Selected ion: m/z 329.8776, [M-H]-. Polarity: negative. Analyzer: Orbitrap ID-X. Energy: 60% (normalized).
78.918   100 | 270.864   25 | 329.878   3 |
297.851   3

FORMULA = C10H7Br2NO2
PRECURSOR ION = C10H6Br2NO2-
CLASS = Organoheterocyclic compounds > Indoles and derivatives
SMILES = O(C)C(=O)c1c[nH]c2cc(Br)c(Br)cc12
